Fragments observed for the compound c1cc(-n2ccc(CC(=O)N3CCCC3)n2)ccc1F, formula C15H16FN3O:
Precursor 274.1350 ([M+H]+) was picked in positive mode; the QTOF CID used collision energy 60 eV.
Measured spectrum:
{(148.0567,999), (95.0301,876) [C6H4F+], (135.0488,812), (175.0676,643) [C10H8FN2+], (122.0411,308), (101.0393,294), (134.0407,274), (128.0507,212), (75.0242,209), (121.0457,155), (108.0377,141)}
Ion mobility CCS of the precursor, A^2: 164.1
